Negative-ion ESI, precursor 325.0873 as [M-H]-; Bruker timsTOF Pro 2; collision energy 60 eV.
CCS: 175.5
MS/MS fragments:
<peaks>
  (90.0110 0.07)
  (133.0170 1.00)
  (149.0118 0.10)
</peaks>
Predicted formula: C14H18N2O5S. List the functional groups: sulfonamide, benzene ring, morpholine. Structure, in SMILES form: CCC1(C)CN(S(=O)(=O)c2ccc3[nH]c(=O)oc3c2)CCO1.
